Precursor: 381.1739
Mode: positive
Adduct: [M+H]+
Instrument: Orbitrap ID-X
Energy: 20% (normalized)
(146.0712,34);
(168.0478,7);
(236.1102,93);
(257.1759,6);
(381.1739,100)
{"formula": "C21H24N4OS", "groups": "amide; pyridine; thiophene; pyrazole", "smiles": "O=C(Cc1cccs1)N(CCn1ccc(-c2ccncc2)n1)C1CCCC1"}
